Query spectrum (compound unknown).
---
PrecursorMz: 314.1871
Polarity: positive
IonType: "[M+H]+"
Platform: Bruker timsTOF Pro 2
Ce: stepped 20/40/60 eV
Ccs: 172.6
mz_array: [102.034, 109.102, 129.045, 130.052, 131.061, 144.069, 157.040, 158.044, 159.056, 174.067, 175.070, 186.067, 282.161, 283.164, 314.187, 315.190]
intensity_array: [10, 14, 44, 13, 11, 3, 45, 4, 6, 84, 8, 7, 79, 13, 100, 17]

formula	C18H23N3O2
groups	amide, methoxy, pyridine
smiles	COC1CCC(CCNC(=O)c2ccnc3ccncc23)CC1
name	N-[2-(4-methoxycyclohexyl)ethyl]-1,6-naphthyridine-4-carboxamide
